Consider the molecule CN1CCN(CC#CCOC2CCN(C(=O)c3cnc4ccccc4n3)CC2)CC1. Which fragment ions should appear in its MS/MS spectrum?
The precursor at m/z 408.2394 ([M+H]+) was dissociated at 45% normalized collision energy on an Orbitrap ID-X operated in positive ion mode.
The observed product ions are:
mz,I(rel)
70.0647,94
98.0832,40
113.1070,100
147.0549,48
175.0507,30
186.0658,30
240.1129,33
408.2404,54
